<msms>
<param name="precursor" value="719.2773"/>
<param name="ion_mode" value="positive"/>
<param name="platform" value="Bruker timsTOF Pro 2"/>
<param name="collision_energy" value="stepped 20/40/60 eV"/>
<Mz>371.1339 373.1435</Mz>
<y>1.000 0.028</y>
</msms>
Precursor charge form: [2M+Na]+. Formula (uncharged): C17H16N8O. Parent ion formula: C34H32N16NaO2+.
